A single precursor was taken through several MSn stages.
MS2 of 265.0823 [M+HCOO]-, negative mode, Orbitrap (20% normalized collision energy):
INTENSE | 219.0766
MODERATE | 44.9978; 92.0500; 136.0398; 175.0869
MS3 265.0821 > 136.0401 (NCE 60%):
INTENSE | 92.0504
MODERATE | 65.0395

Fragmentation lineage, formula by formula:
C12H13N2O5- -(C5H7NO3)-> C7H6NO2-
1. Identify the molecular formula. C11H12N2O3
2. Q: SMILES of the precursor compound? O=C(Nc1ccc(C(=O)O)cc1)NC1CC1
